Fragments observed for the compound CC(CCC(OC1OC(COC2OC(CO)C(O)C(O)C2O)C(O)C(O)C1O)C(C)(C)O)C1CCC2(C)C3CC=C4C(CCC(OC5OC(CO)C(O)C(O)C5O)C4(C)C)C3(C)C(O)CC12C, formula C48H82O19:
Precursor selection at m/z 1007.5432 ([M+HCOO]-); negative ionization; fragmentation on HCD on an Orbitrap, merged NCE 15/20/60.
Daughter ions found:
59.013 53
71.013 100
73.029 34
83.013 15
85.029 53
89.024 31
95.013 12
97.029 9
99.008 10
101.024 73
113.024 41
161.045 12
